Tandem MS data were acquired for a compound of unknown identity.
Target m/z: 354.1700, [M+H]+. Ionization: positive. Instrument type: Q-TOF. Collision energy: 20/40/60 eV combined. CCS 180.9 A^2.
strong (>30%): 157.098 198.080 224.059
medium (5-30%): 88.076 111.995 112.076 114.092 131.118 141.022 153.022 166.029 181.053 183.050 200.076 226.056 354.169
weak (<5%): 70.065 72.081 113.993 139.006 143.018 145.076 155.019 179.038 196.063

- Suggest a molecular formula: C16H24ClN5O2
- Name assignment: 3-[1-(3-chloropyridin-2-yl)pyrrolidin-3-yl]-1-[(4-methylmorpholin-2-yl)methyl]urea
- SMILES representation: CN1CCOC(CNC(=O)NC2CCN(c3ncccc3Cl)C2)C1
